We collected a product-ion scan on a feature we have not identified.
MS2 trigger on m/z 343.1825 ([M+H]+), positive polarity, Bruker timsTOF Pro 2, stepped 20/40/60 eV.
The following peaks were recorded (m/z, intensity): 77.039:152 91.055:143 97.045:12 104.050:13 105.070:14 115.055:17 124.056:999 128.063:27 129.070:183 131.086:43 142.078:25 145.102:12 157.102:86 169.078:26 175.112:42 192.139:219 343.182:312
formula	C20H23FN2O2
smiles	C(NC(=O)CNc1ccccc1F)C1(c2ccccc2)CCOCC1
name	2-[(2-fluorophenyl)amino]-N-[(4-phenyloxan-4-yl)methyl]acetamide
